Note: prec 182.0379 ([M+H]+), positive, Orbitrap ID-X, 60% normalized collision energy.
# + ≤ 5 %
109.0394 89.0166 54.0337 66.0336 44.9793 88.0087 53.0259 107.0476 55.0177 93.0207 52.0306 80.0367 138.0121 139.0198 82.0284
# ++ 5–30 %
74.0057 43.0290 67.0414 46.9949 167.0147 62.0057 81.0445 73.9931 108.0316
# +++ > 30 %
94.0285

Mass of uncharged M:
181.0310
What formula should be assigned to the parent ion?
C7H8N3OS+
Which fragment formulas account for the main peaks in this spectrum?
167.0147 C6H5N3OS+; 46.9949 CH3S+; 44.9793 CHS+
Interpret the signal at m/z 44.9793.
CHS+
Loss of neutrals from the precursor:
CH3 (a methyl radical) to 167.0147
Neutral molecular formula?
C7H7N3OS
How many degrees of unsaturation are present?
6
Present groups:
thioether, furan
Best-matching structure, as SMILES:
CSc1n[nH]c(-c2ccco2)n1
